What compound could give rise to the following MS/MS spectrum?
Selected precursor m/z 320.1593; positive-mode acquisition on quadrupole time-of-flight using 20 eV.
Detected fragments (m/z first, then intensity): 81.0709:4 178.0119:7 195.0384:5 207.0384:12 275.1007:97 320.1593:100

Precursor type [M+H]+; M(neutral) = 320.1593 - 1.0073 = 319.1520 Da.
Elemental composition C14H20F3N3O2 (+4.0 ppm, RDBE 5), picked from 31 formulas within 10 ppm.
Peak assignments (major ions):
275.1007 C12H14F3N2O2+, loss of dimethylamine or ethylamine (C2H7N)
207.0384 C7H6F3N2O2+, loss of C7H15N
195.0384 C6H6F3N2O2+, loss of C8H15N
178.0119 C6H3F3NO2+, loss of C8H18N2
81.0709 C6H9+, loss of C8H12F3N3O2
Fragment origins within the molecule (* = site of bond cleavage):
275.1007 *C1(CNC(=O)c2c(C)noc2C(F)(F)F)CCCC1
207.0384 *CNC(=O)c1c(C)noc1C(F)(F)F
195.0384 *NC(=O)c1c(C)noc1C(F)(F)F
178.0119 *C(=O)c1c(C)noc1C(F)(F)F
Assigned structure Cc1noc(C(F)(F)F)c1C(=O)NCC1(N(C)C)CCCC1; molecular formula C14H20F3N3O2.
